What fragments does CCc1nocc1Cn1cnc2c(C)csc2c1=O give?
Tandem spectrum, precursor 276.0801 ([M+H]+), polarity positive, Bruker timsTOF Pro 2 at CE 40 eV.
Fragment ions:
strong (>30%): 167.0280 [C7H7N2OS+]
medium (5-30%): 82.0296 [C4H4NO+] 140.0171 150.0010 [C7H4NOS+]
weak (<5%): 112.0223 124.0219
